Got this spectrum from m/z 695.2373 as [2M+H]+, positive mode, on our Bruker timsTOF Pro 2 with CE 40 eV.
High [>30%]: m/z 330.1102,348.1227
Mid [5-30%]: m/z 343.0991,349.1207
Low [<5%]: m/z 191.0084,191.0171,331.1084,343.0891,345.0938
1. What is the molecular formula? C16H17F4NO3
2. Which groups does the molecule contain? carboxylic acid; amide; benzene ring; trifluoromethyl; aryl fluoride
3. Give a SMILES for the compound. O=C(O)CC1CCCN(C(=O)c2cc(F)cc(C(F)(F)F)c2)CC1
